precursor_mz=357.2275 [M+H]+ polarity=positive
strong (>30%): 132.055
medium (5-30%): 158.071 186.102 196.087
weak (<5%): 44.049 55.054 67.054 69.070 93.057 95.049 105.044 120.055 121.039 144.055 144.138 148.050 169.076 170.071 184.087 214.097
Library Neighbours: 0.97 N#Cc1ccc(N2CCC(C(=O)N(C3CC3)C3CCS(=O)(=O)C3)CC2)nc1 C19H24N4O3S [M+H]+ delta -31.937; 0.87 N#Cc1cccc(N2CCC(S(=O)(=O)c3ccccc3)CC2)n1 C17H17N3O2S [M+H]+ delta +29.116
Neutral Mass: 356.2212
Formula: C20H28N4O2
Fragments: 196.087 C12H10N3+; 186.102 C11H12N3+; 158.071 C9H8N3+; 132.055 C7H6N3+; 44.049 C2H6N+
Rdbe: 9
Smiles: CC(C)C1CN(C(=O)C2CCN(c3ccc(C#N)cn3)CC2)CCCO1
Instrument: Orbitrap ID-X
Collision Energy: NCE 60
